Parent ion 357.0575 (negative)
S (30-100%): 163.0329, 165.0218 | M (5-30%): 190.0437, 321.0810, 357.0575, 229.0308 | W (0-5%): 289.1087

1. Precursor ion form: [M-H]-
2. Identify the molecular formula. C17H15ClN4OS
3. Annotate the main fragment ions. 321.0810 C17H13N4OS-; 190.0437 C9H8N3S-
4. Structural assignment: n1ccc(C)cc1Nc1ncc(C(=O)Nc2c(C)cccc2Cl)s1
5. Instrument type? Orbitrap ID-X
6. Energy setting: NCE 30%
